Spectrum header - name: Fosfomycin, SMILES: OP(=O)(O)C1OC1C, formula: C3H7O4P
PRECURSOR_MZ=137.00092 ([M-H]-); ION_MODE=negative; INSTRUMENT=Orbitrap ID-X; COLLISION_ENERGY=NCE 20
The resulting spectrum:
62.96358 100 O2P-
78.95844 75 O3P-
80.97410 28 H2O3P-
137.00015 89
